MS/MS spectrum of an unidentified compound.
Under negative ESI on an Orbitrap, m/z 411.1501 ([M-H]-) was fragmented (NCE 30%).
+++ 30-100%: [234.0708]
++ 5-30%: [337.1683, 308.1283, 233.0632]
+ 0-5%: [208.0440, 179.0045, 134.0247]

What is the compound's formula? C21H24N4O3S. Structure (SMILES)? CCOc1ccc(NC(=O)CSc2nnc(Cc3ccc(OC)cc3)n2C)cc1.
